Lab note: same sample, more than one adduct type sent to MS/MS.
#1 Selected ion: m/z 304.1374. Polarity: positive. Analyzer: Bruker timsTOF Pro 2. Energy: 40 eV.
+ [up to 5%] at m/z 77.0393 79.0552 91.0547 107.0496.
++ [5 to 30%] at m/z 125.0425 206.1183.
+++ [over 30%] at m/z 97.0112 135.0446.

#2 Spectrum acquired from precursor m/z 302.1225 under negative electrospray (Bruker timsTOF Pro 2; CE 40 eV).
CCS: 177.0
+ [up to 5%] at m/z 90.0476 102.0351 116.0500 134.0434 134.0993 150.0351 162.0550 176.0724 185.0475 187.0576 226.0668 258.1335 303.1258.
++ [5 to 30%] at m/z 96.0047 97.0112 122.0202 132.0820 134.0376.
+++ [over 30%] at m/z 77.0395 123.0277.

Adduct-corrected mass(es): 303.1301 from 304.1374 as [M+H]+, 303.1298 from 302.1225 as [M-H]-.
Formula: C17H21NO2S. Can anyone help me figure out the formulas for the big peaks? from the [M-H]- precursor, 134.0376 C8H6O2-; 132.0820 C9H10N-; 123.0277 C7H7S-; 122.0202 C7H6S-; 77.0395 C6H5-. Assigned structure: CCN(Cc1cccc(C(=O)O)c1)C(C)Cc1ccsc1.
